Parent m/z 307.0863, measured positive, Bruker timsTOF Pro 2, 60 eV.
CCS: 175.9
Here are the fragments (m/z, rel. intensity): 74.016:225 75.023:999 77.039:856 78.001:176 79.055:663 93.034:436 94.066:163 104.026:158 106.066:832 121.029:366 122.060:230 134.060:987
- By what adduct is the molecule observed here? [M+H]+
- Composition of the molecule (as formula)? C13H14N4O3S
- Molecular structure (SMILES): c1ccnc(CNC(=O)c2ccc(S(=O)(=O)NC)cc2)n1
